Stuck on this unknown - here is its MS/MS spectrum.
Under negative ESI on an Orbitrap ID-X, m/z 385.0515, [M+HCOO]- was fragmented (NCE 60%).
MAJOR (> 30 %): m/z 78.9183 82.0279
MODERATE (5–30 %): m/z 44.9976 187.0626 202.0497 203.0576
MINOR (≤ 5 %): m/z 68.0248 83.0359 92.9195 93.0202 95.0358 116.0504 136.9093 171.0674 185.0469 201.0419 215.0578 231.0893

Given [M+HCOO]-, one obtains M = 385.0515 - 44.9982 = 340.0533 Da.
The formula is C13H17BrN4O2 (-0.6 ppm, RDBE 7).
Main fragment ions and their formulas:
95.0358 C3H3N4-, loss of C11H15BrO4
82.0279 C2H2N4-, loss of C12H16BrO4
78.9183 Br-, loss of C14H18N4O4; bromide
The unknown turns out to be N-(3-bromo-4,5-diethoxybenzyl)-1H-1,2,4-triazol-3-amine; its formula is C13H17BrN4O2 and its SMILES is CCOc1cc(CNc2ncn[nH]2)cc(Br)c1OCC.
